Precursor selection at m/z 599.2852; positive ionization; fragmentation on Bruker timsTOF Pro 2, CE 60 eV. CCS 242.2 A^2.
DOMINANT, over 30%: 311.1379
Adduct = [2M+Na]+
Formula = C16H20N2O3
Precursor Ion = C32H40N4NaO6+
Smiles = CC(=O)N1c2ccccc2CC1C(=O)N1CCOC(C)C1
